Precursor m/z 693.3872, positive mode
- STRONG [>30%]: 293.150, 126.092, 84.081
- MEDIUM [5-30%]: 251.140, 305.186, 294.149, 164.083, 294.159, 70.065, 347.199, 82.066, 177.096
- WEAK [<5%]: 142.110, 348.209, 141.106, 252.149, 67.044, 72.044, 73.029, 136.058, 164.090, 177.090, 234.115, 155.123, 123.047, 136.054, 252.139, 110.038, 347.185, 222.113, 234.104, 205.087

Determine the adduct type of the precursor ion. [2M+H]+. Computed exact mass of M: 346.1893. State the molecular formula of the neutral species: C19H26N2O4. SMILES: CC(=O)N1CCC(NC(=O)COc2ccc(OCC3CC3)cc2)CC1. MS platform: Bruker timsTOF Pro 2. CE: 60 eV. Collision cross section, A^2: 273.1.
